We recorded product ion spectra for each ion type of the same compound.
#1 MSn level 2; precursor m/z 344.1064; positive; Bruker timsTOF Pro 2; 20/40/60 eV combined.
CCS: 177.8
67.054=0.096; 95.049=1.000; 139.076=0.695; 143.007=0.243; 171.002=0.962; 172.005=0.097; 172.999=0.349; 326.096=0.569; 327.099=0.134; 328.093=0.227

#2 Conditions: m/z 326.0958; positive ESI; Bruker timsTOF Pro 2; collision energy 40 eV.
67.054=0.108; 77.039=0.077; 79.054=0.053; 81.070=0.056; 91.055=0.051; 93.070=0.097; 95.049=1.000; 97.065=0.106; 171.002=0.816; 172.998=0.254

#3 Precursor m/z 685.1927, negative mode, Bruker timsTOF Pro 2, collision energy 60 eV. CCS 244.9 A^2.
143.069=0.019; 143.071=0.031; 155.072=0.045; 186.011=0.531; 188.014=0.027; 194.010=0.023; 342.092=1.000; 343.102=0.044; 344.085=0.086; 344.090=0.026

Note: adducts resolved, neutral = 343.0991 from 344.1064 as [M+H]+, 343.0991 from 326.0958 as [M+H-H2O]+, 343.1000 from 685.1927 as [2M-H]-.
{"formula": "C16H19ClFNO4", "fragments": "from the [2M-H]- precursor, 342.092 C16H18ClFNO4-; 143.071 C7H11O3-", "smiles": "Cc1ccc(C(=O)NCC(C(=O)O)C2CCOCC2)c(F)c1Cl"}
